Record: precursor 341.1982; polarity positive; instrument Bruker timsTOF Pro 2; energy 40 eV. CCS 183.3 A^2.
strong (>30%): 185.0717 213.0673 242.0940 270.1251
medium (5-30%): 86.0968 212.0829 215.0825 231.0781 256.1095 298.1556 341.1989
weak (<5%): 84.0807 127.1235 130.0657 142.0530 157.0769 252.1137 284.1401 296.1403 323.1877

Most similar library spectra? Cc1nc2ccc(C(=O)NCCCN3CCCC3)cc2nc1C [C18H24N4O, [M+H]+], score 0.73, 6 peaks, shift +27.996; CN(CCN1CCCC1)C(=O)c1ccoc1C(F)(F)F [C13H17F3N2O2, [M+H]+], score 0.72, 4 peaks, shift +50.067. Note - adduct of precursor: [M+H]+. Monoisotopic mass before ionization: 340.1899. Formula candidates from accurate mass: C11H26ClFN8O (+2.1 ppm), C19H24N4O2 (+2.9 ppm), C16H28N4O2S (-7.0 ppm); 36 CHNOPSFCl formulas within 10 ppm. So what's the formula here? C19H24N4O2. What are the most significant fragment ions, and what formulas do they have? 270.1251 C15H16N3O2+; 256.1095 C14H14N3O2+; 242.0940 C13H12N3O2+; 215.0825 C12H11N2O2+; 213.0673 C12H9N2O2+; 212.0829 C12H10N3O+; 185.0717 C11H9N2O+; 86.0968 C5H12N+. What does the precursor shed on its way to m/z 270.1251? C4H9N. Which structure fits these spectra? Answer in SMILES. CCN1CCCN(C(=O)c2nn(-c3ccccc3)c(C)cc2=O)CC1.
